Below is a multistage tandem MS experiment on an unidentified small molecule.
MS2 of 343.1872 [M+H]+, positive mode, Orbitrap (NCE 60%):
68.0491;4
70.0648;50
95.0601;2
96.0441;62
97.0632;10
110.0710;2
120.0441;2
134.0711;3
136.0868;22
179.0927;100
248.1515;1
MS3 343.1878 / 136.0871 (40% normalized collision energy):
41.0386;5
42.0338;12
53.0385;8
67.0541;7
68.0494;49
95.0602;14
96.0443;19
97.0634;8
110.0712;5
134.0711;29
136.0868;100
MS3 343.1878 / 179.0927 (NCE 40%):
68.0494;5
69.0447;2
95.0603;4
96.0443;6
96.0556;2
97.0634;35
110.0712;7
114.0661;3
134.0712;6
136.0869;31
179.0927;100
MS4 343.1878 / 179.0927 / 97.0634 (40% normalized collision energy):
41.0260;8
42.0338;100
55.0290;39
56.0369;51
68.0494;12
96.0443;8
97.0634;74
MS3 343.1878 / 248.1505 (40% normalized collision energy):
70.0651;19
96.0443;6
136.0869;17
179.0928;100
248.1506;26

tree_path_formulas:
C17H23N6O2+, minus C10H13N3O2 gives C7H10N3+
C17H23N6O2+, minus C9H12N2O gives C8H11N4O+, minus C4H4NO gives C4H7N3+
C17H23N6O2+, minus C5H5NO gives C12H18N5O+
1. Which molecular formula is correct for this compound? C17H22N6O2
2. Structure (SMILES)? Cc1nc2n(n1)CC(NC(=O)N1CCC(Oc3ccncc3)C1)CC2
